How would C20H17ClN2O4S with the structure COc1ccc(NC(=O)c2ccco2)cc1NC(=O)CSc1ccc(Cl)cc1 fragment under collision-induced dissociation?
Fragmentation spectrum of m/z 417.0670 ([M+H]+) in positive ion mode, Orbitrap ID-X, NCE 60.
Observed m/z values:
Strong, >30%	95.0125	137.0707
Medium, 5-30%	44.9792	108.0441	110.0597	138.0785	140.0704	156.9873	165.0656	177.0659	189.0659	190.0738	202.0739	215.0817	218.0689	233.0925
Weak, <5%	94.0284	123.0550	125.0469	200.0578
